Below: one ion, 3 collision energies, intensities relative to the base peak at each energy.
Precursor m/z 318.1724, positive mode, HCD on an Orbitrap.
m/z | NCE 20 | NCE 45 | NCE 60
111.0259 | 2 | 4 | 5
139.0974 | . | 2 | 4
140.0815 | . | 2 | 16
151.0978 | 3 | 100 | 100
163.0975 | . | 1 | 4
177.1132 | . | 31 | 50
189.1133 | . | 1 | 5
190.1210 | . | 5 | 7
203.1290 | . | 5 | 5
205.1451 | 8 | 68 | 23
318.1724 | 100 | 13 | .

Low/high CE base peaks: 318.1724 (C16H21FN5O+) / 151.0978 (C7H11N4+).
Question: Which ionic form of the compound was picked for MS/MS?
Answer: [M+H]+
Question: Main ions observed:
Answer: 205.1451 C11H17N4+; 177.1132 C9H13N4+; 151.0978 C7H11N4+
Question: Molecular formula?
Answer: C16H20FN5O
Question: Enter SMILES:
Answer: CN(C)c1ccnc(N2CCC(COc3ccc(F)cn3)C2)n1
